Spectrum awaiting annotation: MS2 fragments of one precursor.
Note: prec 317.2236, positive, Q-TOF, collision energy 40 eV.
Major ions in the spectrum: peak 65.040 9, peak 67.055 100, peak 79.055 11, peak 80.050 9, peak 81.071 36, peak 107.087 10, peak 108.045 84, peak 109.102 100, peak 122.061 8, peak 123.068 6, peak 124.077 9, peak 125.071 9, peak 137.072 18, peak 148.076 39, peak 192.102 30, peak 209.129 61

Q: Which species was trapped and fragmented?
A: [M+H]+
Q: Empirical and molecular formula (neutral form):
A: C19H28N2O2
Q: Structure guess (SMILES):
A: c1cc(CNC2CC3CCCCC32)c(OCC2CCOC2)cn1
